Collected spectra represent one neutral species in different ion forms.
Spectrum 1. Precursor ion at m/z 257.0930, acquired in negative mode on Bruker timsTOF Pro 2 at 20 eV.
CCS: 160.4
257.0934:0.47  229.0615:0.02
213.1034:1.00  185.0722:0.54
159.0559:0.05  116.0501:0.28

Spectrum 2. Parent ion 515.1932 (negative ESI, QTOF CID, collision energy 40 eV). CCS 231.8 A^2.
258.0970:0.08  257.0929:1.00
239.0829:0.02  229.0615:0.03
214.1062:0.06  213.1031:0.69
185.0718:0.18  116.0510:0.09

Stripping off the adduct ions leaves 258.1003 from 257.0930 as [M-H]-; 258.1002 from 515.1932 as [2M-H]-.
{"formula": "C14H14N2O3", "fragments": "from the [M-H]- precursor, 213.1034 C13H13N2O-, 185.0722 C11H9N2O-, 159.0559 C9H7N2O-, 116.0501 C8H6N-", "smiles": "O=C(NC1(C(=O)O)CCC1)c1cc2ccccc2[nH]1"}
